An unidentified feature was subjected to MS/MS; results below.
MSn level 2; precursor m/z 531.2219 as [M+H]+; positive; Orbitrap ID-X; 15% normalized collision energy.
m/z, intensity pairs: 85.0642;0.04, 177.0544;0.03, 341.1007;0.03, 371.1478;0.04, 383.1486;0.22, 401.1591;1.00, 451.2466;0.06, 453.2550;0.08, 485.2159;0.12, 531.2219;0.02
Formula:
C28H34O10
Substructures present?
lactone, alcohol, methoxy, benzene ring
Q: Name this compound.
Gomisin D
Which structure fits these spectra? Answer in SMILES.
COc1cc2c(c(OC)c1OC)-c1c3cc4c(c1OCC(C)C(C)(O)C(=O)OC2C(C)(O)C(C)C3)OCO4
Organism(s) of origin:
Schisandra chinensis, Schisandra neglecta
